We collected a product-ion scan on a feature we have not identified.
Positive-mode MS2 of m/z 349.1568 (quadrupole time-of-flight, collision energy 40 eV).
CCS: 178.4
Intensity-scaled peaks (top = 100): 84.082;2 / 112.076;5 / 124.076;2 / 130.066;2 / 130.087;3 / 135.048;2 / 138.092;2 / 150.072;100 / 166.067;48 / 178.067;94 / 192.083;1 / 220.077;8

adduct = [M+H]+
formula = C18H21FN2O4
groups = carboxylic acid; amide; lactam; benzene ring; piperidine; aryl fluoride
smiles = O=C(O)C1CCCN(C(=O)CCN2C(=O)CCc3cc(F)ccc32)C1
